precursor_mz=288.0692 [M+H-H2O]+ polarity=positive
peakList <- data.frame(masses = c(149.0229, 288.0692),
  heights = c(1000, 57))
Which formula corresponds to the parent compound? C15H15NO4S
Label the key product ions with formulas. 149.0229 C8H5O3+
Which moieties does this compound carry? amide, alcohol, benzene ring, thiophene
Any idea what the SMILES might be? Cc1ccsc1C(O)CNC(=O)c1ccc2c(c1)OCO2
Instrument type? Orbitrap ID-X
Collision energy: NCE 20%
